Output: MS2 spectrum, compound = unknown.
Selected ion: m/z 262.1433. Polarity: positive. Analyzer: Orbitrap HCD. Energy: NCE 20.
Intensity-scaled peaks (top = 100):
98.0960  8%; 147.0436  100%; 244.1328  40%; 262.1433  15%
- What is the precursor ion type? [M+H]+
- Which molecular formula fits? C15H19NO3
- Structural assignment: CC1(O)CCCN(C(=O)c2ccc3c(c2)CCO3)C1
